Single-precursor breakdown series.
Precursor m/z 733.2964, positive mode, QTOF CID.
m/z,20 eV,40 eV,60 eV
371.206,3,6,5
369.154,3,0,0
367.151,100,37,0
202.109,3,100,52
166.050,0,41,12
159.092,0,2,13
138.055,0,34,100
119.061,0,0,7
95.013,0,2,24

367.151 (C18H19N6O3+) dominates at low energy and 138.055 (C7H8NO2+) at high energy.
1. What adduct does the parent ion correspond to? [2M+H]+
2. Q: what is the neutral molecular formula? C18H18N6O3
3. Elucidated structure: CC(NC(=O)c1ccco1)C(=O)Nc1cccc(-c2nnnn2C2CC2)c1
